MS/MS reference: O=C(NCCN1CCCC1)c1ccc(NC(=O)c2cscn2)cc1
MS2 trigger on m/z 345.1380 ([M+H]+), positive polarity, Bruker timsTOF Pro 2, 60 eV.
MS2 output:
strong (>30%): 189.066 [C10H9N2O2+] 146.024 [C8H4NO2+] 121.029 111.986 [C4H2NOS+]
medium (5-30%): 231.023 [C11H7N2O2S+] 120.045 [C7H6NO+] 118.029 [C7H4NO+] 111.001 [C4H3N2S+] 93.034 90.034 [C6H4N+] 86.006 [C3H4NS+] 83.990 [C3H2NS+]
weak (<5%): 203.027 [C10H7N2OS+] 164.071 98.097 [C6H12N+]
Ion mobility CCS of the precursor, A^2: 190.9
